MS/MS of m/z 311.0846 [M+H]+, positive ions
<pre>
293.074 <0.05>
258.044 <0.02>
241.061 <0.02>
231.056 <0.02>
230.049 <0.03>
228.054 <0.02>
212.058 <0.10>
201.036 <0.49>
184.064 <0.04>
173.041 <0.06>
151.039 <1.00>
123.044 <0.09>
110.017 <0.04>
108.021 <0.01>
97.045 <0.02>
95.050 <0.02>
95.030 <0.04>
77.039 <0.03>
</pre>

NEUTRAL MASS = 310.0765
FORMULA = C14H12F2N2O4
SMILES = COc1cc(C(=O)Nc2cnccc2O)ccc1OC(F)F
INSTRUMENT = Bruker timsTOF Pro 2
COLLISION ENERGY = 40 eV
CCS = 173.4
